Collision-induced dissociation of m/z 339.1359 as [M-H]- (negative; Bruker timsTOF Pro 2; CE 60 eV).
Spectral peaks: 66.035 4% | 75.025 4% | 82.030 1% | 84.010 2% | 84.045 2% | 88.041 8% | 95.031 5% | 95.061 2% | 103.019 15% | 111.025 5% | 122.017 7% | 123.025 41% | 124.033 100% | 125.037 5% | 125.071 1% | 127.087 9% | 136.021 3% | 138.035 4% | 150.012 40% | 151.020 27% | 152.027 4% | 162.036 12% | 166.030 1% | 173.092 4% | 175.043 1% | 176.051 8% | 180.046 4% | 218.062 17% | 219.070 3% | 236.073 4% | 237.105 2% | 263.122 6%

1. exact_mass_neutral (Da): 340.1435
2. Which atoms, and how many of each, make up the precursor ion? C16H20FN2O5-
3. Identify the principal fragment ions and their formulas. 218.062 C12H9FNO2-, 162.036 C9H5FNO-, 151.020 C8H4FO2-, 150.012 C8H3FO2-, 127.087 C6H11N2O-, 124.033 C7H5FO-, 123.025 C7H4FO-, 103.019 C7H3O-
4. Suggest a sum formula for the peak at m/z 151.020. C8H4FO2-
5. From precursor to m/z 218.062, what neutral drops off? C4H11NO3
6. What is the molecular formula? C16H21FN2O5
7. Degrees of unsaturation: 7
8. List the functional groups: carboxylic acid, amide, alcohol, methoxy, tertiary amine, benzene ring, pyrrolidine
9. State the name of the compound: 2-{[(4R)-1-[2-(3-fluoro-4-methoxyphenyl)acetyl]-4-hydroxypyrrolidin-3-yl](methyl)amino}acetic acid
10. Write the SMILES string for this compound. COc1ccc(CC(=O)N2CC(O)C(N(C)CC(=O)O)C2)cc1F
